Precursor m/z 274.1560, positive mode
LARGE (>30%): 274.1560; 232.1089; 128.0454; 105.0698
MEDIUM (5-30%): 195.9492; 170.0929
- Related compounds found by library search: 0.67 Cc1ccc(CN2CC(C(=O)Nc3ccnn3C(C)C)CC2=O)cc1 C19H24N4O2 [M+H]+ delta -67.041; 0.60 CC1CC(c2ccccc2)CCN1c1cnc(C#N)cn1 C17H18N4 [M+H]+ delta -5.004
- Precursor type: [M+H]+
- Molecular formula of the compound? C15H19N3O2
- What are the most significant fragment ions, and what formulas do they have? 232.1089 C12H14N3O2+; 170.0929 C7H12N3O2+; 128.0454 C4H6N3O2+; 105.0698 C8H9+
- Which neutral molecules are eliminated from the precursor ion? C3H6 (propene) to 232.1089
- What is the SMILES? CC(Nc1cc(=O)n(C(C)C)c(=O)[nH]1)c1ccccc1
- So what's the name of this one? Mavacamten
- Which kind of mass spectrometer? Orbitrap ID-X
- Which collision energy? NCE 20%
